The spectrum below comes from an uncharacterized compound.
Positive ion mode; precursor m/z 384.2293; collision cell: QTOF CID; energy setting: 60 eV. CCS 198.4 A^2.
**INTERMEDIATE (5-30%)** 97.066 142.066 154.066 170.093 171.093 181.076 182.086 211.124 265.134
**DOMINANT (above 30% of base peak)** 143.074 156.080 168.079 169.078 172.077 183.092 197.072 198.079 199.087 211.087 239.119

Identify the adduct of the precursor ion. [M+H]+
Anyone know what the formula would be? C22H29N3O3
Suggested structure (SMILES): CCN1CCc2nc3ccccc3c(C(=O)NCC3(OC)CCOCC3)c2C1
